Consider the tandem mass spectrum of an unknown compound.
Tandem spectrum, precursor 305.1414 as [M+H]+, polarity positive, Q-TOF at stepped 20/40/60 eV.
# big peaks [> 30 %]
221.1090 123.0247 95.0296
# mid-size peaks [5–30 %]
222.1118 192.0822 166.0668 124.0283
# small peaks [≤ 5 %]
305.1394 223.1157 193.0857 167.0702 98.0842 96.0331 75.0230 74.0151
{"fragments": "221.1090 C12H14FN2O+; 192.0822 C11H11FNO+; 166.0668 C9H9FNO+; 123.0247 C7H4FO+; 95.0296 C6H4F+", "formula": "C15H17FN4O2", "rdbe": "9", "groups": "amide, tertiary amine, benzene ring, piperazine, aryl fluoride", "smiles": "Cc1noc(CN2CCN(C(=O)c3cccc(F)c3)CC2)n1", "name": "1-(3-fluorobenzoyl)-4-[(3-methyl-1,2,4-oxadiazol-5-yl)methyl]piperazine"}
